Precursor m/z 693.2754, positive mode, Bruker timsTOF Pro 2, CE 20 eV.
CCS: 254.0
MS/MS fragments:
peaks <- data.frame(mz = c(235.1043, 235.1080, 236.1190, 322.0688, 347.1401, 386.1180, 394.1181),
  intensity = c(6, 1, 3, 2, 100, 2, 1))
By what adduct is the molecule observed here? [2M+H]+. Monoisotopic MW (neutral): 346.1329. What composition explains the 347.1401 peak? C18H20FN2O4+. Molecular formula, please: C18H19FN2O4. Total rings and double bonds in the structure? 10. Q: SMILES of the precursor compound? c1(OCc2ccc(C(=O)NC3CCC(=O)N(C)C3)o2)ccc(F)cc1.
